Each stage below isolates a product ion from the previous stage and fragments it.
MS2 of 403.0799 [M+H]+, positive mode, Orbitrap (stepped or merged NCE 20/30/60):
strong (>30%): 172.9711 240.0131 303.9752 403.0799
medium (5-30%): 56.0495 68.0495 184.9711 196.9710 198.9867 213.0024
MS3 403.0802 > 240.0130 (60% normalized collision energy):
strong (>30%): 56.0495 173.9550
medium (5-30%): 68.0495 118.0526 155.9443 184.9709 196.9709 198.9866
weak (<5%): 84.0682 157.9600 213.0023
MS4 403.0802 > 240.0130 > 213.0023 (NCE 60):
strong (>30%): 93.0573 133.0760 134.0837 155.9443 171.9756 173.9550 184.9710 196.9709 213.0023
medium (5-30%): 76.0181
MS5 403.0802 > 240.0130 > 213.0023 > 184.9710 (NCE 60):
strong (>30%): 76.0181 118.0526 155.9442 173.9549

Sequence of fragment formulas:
C15H24BrN4O2S+ -(C6H13NO2S)-> C9H11BrN3+ -(CHN)-> C8H10BrN2+ -(C2H4)-> C6H6BrN2+
FORMULA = C15H23BrN4O2S
SMILES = CC1CCN(S(=O)(=O)N2CCN(c3ccc(Br)cn3)CC2)CC1
